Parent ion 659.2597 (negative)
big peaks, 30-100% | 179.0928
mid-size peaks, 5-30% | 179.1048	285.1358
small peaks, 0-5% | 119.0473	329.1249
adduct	[2M-H]-
formula	C16H18N4O4
smiles	CCn1nc(C)c(C(=O)N2CCOc3ccccc3C2C(=O)O)n1
instrument	Bruker timsTOF Pro 2
collision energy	40 eV
ccs	243.4
